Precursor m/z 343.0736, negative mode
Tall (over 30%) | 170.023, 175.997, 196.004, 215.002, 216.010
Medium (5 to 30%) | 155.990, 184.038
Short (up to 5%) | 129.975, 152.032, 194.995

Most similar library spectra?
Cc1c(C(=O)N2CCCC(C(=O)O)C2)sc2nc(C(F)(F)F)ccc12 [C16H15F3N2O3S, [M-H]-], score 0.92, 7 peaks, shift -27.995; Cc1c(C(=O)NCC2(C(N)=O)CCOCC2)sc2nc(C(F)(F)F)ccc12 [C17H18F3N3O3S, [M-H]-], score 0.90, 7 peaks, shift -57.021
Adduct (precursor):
[M-H]-
Exact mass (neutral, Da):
344.0806
Candidate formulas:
C13H9F5N6 (0.0 ppm), C15H15F3N2O2S (+0.7 ppm), C13H20F3O3PS (-4.1 ppm), C20H12F4O (-4.5 ppm), C12H16N4O6S (+5.3 ppm); 110 CHNOPSFCl formulas within 10 ppm
Write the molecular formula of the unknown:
C15H15F3N2O2S
Identify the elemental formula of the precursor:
C15H14F3N2O2S-
Label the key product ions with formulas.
216.010 C9H5F3NS-, 215.002 C9H4F3NS-, 196.004 C9H4F2NS-, 175.997 C9H3FNS-, 155.990 C9H2NS-
Compound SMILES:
Cc1c(C(=O)NCC2(O)CCC2)sc2nc(C(F)(F)F)ccc12
MS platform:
Bruker timsTOF Pro 2
Collision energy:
60 eV
Collision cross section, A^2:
176.6
